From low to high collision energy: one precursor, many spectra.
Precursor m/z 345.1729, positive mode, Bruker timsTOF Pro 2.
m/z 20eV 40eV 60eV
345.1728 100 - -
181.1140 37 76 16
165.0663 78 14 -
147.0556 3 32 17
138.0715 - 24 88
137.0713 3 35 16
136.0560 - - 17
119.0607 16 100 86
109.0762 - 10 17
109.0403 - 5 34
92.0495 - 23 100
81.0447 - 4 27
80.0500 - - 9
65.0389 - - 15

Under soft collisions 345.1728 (C18H22FN4O2+) leads; under hard collisions 92.0495 (C6H6N+) leads.
1. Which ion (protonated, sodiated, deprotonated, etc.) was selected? [M+H]+
2. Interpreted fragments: 181.1140 C10H14FN2+; 165.0663 C8H9N2O2+; 147.0556 C8H7N2O+; 138.0715 C8H9FN+; 137.0713 C7H9N2O+; 136.0560 C8H7FN+; 119.0607 C7H7N2+; 109.0762 C6H9N2+
3. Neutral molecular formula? C18H21FN4O2
4. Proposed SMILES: O=C(c1c[nH]nc1C1CCOC1)N1CCN(c2ccc(F)cc2)CC1
